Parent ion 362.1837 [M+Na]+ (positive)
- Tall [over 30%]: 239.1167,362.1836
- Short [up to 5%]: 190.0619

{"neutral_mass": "339.1947", "candidate_formulas": "C20H25N3O2 (-0.6 ppm), C13H25N9S (-2.6 ppm), C15H28F3N3S (-3.3 ppm), C16H21N9 (+7.3 ppm), C12H26FN5O5 (+7.9 ppm); 28 CHNOPSFCl formulas within 10 ppm", "formula": "C20H25N3O2", "smiles": "CC(NCc1noc2c1CCCC2)c1cccc(N2CCCC2=O)c1", "instrument": "Bruker timsTOF Pro 2", "collision_energy": "20 eV", "ccs": "189.9"}
